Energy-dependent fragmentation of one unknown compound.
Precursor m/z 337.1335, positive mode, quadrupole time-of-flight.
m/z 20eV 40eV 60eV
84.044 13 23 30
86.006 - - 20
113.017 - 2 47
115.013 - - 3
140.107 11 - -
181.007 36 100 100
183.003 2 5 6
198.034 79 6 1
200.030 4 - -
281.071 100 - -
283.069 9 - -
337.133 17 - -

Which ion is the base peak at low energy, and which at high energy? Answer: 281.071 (C11H13N4O3S+) and 181.007 (C7H5N2O2S+), respectively.
{"adduct": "[M+H]+", "formula": "C15H20N4O3S", "smiles": "CC(C)(C)N1CC(NC(=O)c2cnc3n(c2=O)CCS3)CC1=O", "name": "N-(1-tert-butyl-5-oxopyrrolidin-3-yl)-5-oxo-2H,3H,5H-[1,3]thiazolo[3,2-a]pyrimidine-6-carboxamide"}
